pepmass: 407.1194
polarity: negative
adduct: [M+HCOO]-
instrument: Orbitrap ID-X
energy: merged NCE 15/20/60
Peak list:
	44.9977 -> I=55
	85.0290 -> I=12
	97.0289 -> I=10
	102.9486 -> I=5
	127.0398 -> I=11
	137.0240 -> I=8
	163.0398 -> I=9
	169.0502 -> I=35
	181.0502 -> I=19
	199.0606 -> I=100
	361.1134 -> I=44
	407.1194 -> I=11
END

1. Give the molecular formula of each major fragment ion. 361.1134 C15H21O10-, 199.0606 C9H11O5-, 181.0502 C9H9O4-, 169.0502 C8H9O4-, 127.0398 C6H7O3-, 97.0289 C5H5O2-, 85.0290 C4H5O2-, 44.9977 CHO2-
2. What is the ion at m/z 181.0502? C9H9O4-
3. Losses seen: CH2O2 (formic acid from the adduct) to 361.1134
4. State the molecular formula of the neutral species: C15H22O10
5. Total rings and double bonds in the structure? 5
6. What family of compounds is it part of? Organic oxygen compounds > Organooxygen compounds > Carbohydrates and carbohydrate conjugates
7. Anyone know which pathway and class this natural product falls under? Terpenoids > Monoterpenoids > Iridoids monoterpenoids
8. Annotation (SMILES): C1(OC2OC=CC3C(O)C4OC4(CO)C23)OC(CO)C(O)C(O)C1O
9. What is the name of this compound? Catalpol
